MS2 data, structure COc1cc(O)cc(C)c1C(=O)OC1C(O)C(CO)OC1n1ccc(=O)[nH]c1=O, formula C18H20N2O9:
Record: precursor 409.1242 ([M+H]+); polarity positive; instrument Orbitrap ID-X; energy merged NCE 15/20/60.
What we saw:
(107.0489 3%) [C7H7O+]; (122.0361 7%) [C7H6O2+]; (150.0313 3%) [C8H6O3+]
(165.0548 100%) [C9H9O3+]; (249.0760 3%) [C13H13O5+]; (297.0973 42%) [C14H17O7+]
